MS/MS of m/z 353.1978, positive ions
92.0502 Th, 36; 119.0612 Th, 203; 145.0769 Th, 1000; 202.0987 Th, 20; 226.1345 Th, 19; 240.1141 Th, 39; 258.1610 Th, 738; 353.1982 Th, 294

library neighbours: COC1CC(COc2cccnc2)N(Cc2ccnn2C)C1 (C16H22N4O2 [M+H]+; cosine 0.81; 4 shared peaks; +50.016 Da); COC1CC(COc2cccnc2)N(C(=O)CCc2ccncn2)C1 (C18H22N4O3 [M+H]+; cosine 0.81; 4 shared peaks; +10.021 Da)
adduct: [M+H]+
neutral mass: 352.1899
formula: C20H24N4O2
fragments: 258.1610 C15H20N3O+, 240.1141 C14H14N3O+, 145.0769 C9H9N2+, 119.0612 C7H7N2+, 92.0502 C6H6N+
smiles: COC1CC(COc2cccnc2)N(Cc2cn3cc(C)ccc3n2)C1
name: 3-{[(2S,4R)-4-methoxy-1-({6-methylimidazo[1,2-a]pyridin-2-yl}methyl)pyrrolidin-2-yl]methoxy}pyridine
instrument: Bruker timsTOF Pro 2
collision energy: 20/40/60 eV combined
ccs: 183.2
